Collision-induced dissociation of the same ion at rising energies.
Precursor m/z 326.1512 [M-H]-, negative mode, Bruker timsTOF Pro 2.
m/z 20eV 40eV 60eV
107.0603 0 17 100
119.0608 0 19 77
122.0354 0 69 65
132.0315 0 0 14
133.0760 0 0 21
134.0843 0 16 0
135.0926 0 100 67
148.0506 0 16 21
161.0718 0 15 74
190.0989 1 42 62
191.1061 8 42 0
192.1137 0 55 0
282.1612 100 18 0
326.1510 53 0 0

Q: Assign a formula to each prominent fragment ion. 282.1612 C17H20N3O-; 192.1137 C10H14N3O-; 190.0989 C10H12N3O-; 161.0718 C9H9N2O-; 148.0506 C7H6N3O-; 135.0926 C8H11N2-; 133.0760 C8H9N2-; 132.0315 C7H4N2O-
Which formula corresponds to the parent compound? C18H21N3O3
Which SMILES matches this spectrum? Cc1ncc(C(=O)N(C)Cc2ccc(C(=O)O)cc2)c(C(C)C)n1
